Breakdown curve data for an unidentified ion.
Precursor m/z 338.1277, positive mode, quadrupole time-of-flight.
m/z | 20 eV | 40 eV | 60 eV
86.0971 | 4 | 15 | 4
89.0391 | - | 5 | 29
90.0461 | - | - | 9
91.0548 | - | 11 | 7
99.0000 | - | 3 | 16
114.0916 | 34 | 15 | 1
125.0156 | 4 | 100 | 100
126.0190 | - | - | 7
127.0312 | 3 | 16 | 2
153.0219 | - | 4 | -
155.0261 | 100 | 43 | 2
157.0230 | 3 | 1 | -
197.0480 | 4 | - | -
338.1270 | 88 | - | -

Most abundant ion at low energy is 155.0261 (C8H8ClO+); at high energy it is 125.0156 (C7H6Cl+).
Adduct: [M+H]+
Give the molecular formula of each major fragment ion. 155.0261 C8H8ClO+, 127.0312 C7H8Cl+, 125.0156 C7H6Cl+, 114.0916 C6H12NO+, 99.0000 C5H4Cl+, 91.0548 C7H7+, 89.0391 C7H5+, 86.0971 C5H12N+
From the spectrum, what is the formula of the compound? C16H20ClN3O3
Give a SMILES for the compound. n1c(Cc2cc(Cl)ccc2OC)noc1C1CN(C)CC(C)O1
